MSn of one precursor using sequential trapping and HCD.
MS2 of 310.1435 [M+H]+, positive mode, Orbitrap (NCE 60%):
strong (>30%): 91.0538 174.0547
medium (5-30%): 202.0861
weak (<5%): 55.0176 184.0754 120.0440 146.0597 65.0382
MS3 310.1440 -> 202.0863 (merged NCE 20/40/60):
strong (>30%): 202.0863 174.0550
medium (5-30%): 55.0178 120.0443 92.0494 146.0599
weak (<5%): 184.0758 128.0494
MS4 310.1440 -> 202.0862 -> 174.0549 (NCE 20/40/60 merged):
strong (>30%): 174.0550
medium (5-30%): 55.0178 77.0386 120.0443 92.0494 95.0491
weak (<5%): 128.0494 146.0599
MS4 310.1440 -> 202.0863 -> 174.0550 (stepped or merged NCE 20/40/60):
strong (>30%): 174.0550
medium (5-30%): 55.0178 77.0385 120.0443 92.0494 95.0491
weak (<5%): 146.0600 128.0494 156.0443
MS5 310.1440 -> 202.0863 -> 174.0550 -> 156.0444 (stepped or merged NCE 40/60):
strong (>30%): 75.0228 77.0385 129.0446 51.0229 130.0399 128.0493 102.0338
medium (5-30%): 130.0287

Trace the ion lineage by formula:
C19H20NO3+ -(C7H8O)-> C12H12NO2+ -(C2H4)-> C10H8NO2+ -(H2O)-> C10H6NO+
Formula	C19H19NO3
Smiles	C(COCc1ccccc1)Cc1c(O)[nH]c2ccccc2c1=O
